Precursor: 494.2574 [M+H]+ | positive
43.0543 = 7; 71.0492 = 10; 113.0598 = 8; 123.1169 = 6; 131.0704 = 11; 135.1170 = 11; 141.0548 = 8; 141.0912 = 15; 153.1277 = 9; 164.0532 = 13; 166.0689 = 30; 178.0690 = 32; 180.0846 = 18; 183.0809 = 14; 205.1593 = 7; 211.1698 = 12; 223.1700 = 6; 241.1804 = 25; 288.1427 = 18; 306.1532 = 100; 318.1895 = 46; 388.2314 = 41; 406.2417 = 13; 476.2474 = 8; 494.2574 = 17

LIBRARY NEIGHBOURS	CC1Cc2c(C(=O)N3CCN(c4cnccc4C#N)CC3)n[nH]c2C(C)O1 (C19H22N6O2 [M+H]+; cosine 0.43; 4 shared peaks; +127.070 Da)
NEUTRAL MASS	493.2498
FORMULA	C26H39NO6S
FRAGMENTS	476.2474 C26H38NO5S+, 43.0543 C3H7+
NEUTRAL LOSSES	H2O (water) to 476.2474
SMILES	CC(=Cc1csc(C)n1)C1CC2OC2CCCC(C)C(O)C(C)C(=O)C(C)(C)C(O)CC(=O)O1
NAME	Epothilone A
INSTRUMENT	Orbitrap ID-X
COLLISION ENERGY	NCE 20%
